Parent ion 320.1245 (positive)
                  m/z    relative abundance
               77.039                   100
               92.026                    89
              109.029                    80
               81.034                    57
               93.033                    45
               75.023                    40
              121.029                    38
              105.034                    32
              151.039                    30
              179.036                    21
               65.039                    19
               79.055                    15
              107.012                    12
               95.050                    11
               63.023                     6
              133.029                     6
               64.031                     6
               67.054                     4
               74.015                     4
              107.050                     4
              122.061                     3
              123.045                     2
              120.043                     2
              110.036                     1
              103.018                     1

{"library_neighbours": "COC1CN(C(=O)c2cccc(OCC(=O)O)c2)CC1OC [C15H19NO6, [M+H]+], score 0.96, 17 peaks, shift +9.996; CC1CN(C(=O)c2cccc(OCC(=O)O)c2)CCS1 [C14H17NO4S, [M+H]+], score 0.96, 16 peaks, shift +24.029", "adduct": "[M+H]+", "candidate_formulas": "C15H17N3O5 (+1.3 ppm), C13H22FN3OS2 (-5.0 ppm), C8H22FN5O3S2 (+7.6 ppm); 49 CHNOPSFCl formulas within 10 ppm", "formula": "C15H17N3O5", "fragments": "93.033 C6H5O+, 77.039 C6H5+, 75.023 C6H3+", "groups": "carboxylic acid, amide, benzene ring", "smiles": "Cc1nc(C(C)(C)NC(=O)c2cccc(OCC(=O)O)c2)no1", "instrument": "Bruker timsTOF Pro 2", "collision_energy": "60 eV", "ccs": "175.9"}
